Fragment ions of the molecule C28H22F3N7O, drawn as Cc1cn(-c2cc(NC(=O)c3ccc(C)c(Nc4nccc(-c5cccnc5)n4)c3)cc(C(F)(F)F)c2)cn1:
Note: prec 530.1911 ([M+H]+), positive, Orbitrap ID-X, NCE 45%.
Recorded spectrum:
mass | I(rel) | ion
259.098 | 131 | C16H11N4+
260.105 | 499 | 
261.113 | 575 | C16H13N4+
289.108 | 999 | C17H13N4O+
307.119 | 703 | 
